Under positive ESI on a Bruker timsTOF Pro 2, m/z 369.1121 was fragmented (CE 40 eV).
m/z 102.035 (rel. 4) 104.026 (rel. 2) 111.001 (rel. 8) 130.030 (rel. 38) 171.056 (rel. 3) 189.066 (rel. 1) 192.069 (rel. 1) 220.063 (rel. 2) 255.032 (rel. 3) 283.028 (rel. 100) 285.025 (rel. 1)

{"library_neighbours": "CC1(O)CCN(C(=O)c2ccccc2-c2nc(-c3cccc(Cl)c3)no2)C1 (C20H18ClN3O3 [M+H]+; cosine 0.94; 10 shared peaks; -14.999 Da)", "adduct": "[M+H]+", "candidate_formulas": "C22H18F2OS (+0.5 ppm), C19H17ClN4O2 (+2.2 ppm), C16H21ClN4O2S (-6.9 ppm), C16H17FN2O7 (+7.7 ppm), C14H19F3N2O4S (+8.3 ppm); 138 CHNOPSFCl formulas within 10 ppm", "formula": "C19H17ClN4O2", "fragments": "283.028 C15H8ClN2O2+; 130.030 C8H4NO+; 111.001 C6H4Cl+; 102.035 C7H4N+", "smiles": "NC1CCN(C(=O)c2ccccc2-c2nc(-c3cccc(Cl)c3)no2)C1"}
